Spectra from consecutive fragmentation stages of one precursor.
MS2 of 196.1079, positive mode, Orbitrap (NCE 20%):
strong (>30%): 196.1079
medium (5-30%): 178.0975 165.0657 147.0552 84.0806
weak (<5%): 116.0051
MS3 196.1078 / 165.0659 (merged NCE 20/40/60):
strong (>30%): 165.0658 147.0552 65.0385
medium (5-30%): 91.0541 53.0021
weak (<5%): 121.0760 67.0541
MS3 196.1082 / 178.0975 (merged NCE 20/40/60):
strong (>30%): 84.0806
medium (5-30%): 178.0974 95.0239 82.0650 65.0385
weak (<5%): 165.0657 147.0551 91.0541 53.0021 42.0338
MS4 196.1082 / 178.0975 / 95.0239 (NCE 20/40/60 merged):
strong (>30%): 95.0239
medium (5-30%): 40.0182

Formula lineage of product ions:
C9H14N3O2+, minus CH5N gives C8H9N2O2+
C9H14N3O2+, minus H2O gives C9H12N3O+, minus C5H9N gives C4H3N2O+
Which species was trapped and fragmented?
[M+H]+
Which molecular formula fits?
C9H13N3O2
Which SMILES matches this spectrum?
CN1CCCC1c1cc(C(=O)O)n[nH]1
Compound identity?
5-(1-methylpyrrolidin-2-yl)-1H-pyrazole-3-carboxylic acid
